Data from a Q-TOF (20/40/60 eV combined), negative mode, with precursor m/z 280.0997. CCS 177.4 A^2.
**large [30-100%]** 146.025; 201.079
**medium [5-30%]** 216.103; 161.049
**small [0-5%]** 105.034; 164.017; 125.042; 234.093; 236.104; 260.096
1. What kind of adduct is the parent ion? [M-H]-
2. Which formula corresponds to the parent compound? C14H16FNO4
3. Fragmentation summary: 216.103 C13H14NO2-, 201.079 C12H11NO2-, 146.025 C8H4NO2-
4. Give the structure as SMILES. COc1ccc(C(=O)N(CC(=O)O)CC2CC2)c(F)c1
